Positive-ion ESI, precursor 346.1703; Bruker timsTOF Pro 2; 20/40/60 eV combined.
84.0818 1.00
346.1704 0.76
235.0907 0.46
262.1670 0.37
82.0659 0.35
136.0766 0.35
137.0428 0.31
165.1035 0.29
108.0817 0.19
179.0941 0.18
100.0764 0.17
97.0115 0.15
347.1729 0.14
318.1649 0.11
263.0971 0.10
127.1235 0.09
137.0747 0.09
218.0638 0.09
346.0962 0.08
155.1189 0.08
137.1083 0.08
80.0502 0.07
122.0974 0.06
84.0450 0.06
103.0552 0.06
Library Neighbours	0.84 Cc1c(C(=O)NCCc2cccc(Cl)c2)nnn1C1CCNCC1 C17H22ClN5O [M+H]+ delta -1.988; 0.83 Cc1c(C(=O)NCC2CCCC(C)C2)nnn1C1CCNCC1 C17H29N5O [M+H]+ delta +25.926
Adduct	[M+H]+
Candidate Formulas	C11H22F3N5O4 (+1.8 ppm), C17H23N5OS (+2.0 ppm), C14H21F6N3 (-2.7 ppm); 45 CHNOPSFCl formulas within 10 ppm
Formula	C17H23N5OS
Fragments	262.1670 C13H20N5O+; 179.0941 C8H11N4O+; 137.0428 C8H9S+; 84.0818 C5H10N+; 82.0659 C5H8N+
Groups	amide; secondary amine; piperidine; pyrrolidine; thiophene
Smiles	Cc1c(C(=O)N2CCCC2c2cccs2)nnn1C1CCNCC1
